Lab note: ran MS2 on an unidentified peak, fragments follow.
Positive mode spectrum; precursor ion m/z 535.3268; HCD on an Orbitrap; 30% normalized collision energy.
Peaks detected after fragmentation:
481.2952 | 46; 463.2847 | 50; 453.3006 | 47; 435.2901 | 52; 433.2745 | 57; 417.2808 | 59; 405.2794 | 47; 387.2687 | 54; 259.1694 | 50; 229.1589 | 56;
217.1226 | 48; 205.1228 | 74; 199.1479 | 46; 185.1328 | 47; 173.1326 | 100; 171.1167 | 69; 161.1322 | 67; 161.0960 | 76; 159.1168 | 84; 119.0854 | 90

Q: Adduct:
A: [M+H]+
Q: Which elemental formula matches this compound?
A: C30H46O8
Q: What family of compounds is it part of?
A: Prenol lipids / Sesterterpenoids
Q: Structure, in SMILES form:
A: CC1(CO)CC(O)C2(C(=O)O)CCC34CC3(C=CC3C5(C)C(O)C(O)C(O)C(C)(CO)C5CCC34C)C2C1
